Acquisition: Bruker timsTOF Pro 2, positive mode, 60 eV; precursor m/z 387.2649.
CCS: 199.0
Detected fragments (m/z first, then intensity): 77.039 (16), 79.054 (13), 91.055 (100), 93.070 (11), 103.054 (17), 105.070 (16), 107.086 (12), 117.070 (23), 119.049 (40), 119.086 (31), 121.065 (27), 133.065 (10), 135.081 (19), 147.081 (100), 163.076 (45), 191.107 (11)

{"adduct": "[M+H]+", "candidate_formulas": "C20H35FN2O4 (-1.2 ppm), C23H34N2O3 (+1.8 ppm), C13H35FN8O2S (-3.0 ppm), C12H34N8O6 (-6.5 ppm); 31 CHNOPSFCl formulas within 10 ppm", "formula": "C23H34N2O3", "diagnostic_ions": "91.055 = benzyl/tropylium; 77.039 = phenyl", "smiles": "CCOc1cc2c(cc1CN1CCC(CN3CCCCC3=O)CC1)OC(C)C2", "name": "1-({1-[(5-ethoxy-2-methyl-2,3-dihydro-1-benzofuran-6-yl)methyl]piperidin-4-yl}methyl)piperidin-2-one"}
